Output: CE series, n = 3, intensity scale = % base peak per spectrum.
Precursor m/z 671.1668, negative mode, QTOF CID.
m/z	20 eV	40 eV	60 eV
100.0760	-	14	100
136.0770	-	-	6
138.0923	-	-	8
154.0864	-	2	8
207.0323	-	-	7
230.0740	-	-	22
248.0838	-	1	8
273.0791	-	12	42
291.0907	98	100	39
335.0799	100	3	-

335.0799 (C16H16ClN2O4-) rules the low-energy spectrum, and 100.0760 (C5H10NO-) rules the high-energy one.
- What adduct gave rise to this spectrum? [2M-H]-
- Annotated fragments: 335.0799 C16H16ClN2O4-, 291.0907 C15H16ClN2O2-, 100.0760 C5H10NO-
- State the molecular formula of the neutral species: C16H17ClN2O4
- Compound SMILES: O=C(NCc1cc(-c2ccc(Cl)cc2)no1)C(C(=O)O)C(C)C
